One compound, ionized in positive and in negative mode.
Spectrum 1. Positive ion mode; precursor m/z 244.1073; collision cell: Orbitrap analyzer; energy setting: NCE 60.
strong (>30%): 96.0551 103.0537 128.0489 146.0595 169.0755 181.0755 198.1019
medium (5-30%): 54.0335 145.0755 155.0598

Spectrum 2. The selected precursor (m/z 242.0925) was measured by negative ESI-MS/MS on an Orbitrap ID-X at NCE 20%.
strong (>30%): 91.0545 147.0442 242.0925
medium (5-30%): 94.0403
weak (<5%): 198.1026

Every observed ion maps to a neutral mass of 243.1000 from 244.1073 as [M+H]+, 243.0998 from 242.0925 as [M-H]-.
Based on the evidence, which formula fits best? C13H13N3O2
Propose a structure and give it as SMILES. C(=O)(O)C(Cc1ccccc1)Nc1ncccn1
